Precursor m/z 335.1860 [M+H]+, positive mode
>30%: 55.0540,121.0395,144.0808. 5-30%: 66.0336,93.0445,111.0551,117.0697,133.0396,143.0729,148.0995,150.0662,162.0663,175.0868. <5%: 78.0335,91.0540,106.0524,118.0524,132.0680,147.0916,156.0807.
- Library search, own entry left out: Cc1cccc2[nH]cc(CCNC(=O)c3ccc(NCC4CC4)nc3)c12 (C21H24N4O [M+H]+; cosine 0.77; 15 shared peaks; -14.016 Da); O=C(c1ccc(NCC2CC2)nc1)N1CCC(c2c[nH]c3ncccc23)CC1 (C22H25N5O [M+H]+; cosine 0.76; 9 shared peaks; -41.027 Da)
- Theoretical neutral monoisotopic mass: 334.1794
- Suggest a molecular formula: C20H22N4O
- Precursor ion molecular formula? C20H23N4O+
- Which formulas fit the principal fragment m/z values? 175.0868 C10H11N2O+, 150.0662 C7H8N3O+, 148.0995 C9H12N2+, 144.0808 C10H10N+, 143.0729 C10H9N+, 133.0396 C7H5N2O+, 121.0395 C6H5N2O+, 55.0540 C4H7+
- Top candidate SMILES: O=C(NCCc1c[nH]c2ccccc12)c1ccc(NCC2CC2)nc1
- Which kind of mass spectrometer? Orbitrap ID-X
- Collision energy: NCE 60%
